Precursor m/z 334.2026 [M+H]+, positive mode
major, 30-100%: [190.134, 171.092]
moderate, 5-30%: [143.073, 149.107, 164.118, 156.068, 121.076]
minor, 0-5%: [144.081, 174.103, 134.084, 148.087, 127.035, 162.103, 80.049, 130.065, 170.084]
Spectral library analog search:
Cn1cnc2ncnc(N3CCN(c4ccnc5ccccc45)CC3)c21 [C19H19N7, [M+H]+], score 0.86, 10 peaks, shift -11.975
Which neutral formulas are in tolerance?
C20H23N5 (-0.1 ppm), C17H32FNS2 (-2.1 ppm), C17H24FN5O (-3.5 ppm); 9 CHNOPSFCl formulas within 5 ppm
From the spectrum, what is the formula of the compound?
C20H23N5
What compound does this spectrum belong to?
4-[4-(2,5,6-trimethylpyrimidin-4-yl)piperazin-1-yl]quinoline
Structure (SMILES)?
Cc1nc(C)c(C)c(N2CCN(c3ccnc4ccccc34)CC2)n1
Instrument:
Orbitrap ID-X
Energy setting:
NCE 60%
